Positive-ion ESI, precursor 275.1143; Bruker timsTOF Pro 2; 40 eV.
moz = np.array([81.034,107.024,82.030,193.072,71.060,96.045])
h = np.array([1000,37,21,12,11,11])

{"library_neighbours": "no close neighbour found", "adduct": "[M+H]+", "formula": "C13H14N4O3", "fragments": "107.024 C5H3N2O+, 81.034 C5H5O+", "groups": "nitrile, furan, pyrimidine", "smiles": "N#Cc1c(N(C)Cc2ccoc2)n(C)c(=O)n(C)c1=O"}
